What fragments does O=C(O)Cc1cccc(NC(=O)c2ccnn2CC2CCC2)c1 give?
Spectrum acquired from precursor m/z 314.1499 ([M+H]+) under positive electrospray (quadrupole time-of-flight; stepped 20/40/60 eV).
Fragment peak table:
Intense (30-100%): m/z 95.025 [C4H3N2O+] 200.083 [C11H10N3O+]
Moderate (5-30%): m/z 106.066 [C7H8N+] 134.061 [C8H8NO+] 145.077 [C9H9N2+] 173.072 228.078 [C12H10N3O2+] 246.088 [C12H12N3O3+] 314.151 [C17H20N3O3+]
Faint (0-5%): m/z 182.072 [C11H8N3+]
